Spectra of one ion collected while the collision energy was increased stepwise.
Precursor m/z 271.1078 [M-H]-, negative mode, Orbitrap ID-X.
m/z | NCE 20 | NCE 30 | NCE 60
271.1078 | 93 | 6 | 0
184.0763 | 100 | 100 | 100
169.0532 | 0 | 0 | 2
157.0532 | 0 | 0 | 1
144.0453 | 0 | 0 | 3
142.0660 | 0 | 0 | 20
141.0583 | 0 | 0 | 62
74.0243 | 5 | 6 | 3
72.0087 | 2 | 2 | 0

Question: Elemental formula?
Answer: C15H16N2O3
Question: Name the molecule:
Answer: L-ANAP
Question: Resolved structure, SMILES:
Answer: CC(=O)c1ccc2cc(NCC(N)C(=O)O)ccc2c1
